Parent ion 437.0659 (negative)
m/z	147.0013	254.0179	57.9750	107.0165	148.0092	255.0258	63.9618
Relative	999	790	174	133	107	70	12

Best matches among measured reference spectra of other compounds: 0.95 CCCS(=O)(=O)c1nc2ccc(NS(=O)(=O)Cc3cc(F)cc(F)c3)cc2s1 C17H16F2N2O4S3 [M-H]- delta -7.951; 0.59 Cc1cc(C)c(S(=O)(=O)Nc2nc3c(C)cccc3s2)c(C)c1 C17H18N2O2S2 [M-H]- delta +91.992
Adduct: [M-H]-
Monoisotopic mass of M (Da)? 438.0742
Formula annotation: C19H22N2O4S3
Hydrogen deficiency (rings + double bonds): 10
Compound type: Benzene and substituted derivatives / Sulfanilides
Anyone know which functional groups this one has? sulfone, aniline nitrogen, sulfonamide, benzene ring, thiazole
What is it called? 1-(2,5-DIMETHYLPHENYL)-N-[2-(PROPANE-1-SULFONYL)-1,3-BENZOTHIAZOL-6-YL]METHANESULFONAMIDE
Best-matching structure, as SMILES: C(CC)S(=O)(=O)c1nc2ccc(NS(=O)(=O)Cc3cc(C)ccc3C)cc2s1
Instrument: Orbitrap ID-X
CE: 45% (normalized)
